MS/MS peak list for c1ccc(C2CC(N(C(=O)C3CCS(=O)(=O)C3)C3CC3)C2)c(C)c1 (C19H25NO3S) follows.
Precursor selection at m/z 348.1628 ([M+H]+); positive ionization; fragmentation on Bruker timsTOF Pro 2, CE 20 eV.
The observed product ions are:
major (> 30 %): 145.102 [C11H13+] 348.163 [C19H26NO3S+] | moderate (5–30 %): 202.160 [C14H20N+] 204.070 [C8H14NO3S+] | minor (≤ 5 %): 117.071 [C9H9+] 105.070 [C8H9+] 130.078 [C10H10+]
Ion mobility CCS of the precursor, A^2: 187.9
